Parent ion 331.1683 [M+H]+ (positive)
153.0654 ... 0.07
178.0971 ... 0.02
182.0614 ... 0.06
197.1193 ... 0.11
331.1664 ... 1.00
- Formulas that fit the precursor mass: C8H21ClF2N10 (+0.9 ppm), C16H19FN6O (+1.8 ppm), C15H23F5O2 (-2.4 ppm), C16H27O5P (+4.3 ppm); 24 CHNOPSFCl formulas within 5 ppm
- What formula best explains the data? C16H19FN6O
- Tentative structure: Cc1ncnc(N2CCN(C(=O)c3cc(C4CC4)[nH]n3)CC2)c1F
- MS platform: Orbitrap ID-X
- Energy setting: 20% (normalized)
